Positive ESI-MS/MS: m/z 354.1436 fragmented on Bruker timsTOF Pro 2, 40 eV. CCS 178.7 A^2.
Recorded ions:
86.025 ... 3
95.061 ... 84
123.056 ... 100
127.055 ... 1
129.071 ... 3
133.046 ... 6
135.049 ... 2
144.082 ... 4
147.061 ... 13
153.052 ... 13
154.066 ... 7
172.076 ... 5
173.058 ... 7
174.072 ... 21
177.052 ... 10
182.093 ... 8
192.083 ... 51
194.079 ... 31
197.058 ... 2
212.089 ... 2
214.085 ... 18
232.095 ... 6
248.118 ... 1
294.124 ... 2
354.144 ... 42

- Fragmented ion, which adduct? [M+H]+
- Which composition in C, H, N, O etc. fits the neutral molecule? C17H18F3N3O2
- Proposed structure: Cn1nccc1CC(=O)N1CC(O)CC1c1ccccc1C(F)(F)F
